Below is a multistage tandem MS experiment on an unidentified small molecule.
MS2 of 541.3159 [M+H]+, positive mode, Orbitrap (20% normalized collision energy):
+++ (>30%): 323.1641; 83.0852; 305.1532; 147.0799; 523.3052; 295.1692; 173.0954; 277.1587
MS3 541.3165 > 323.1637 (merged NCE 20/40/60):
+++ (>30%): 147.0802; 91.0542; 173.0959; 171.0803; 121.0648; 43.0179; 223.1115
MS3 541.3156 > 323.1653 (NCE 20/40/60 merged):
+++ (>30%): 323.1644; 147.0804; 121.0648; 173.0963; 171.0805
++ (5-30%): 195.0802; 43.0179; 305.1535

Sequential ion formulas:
C32H45O7+ -(C11H22O4)-> C21H23O3+
C32H45O7+ -(C11H22O4)-> C21H23O3+
{"formula": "C32H44O7", "class": "Pregnane steroids", "smiles": "CC(C)C(=O)OCC(=O)C12OC(C3CCCCC3)OC1CC1C3CCC4=CC(=O)C=CC4(C)C3C(O)CC12C", "name": "Ciclesonide"}
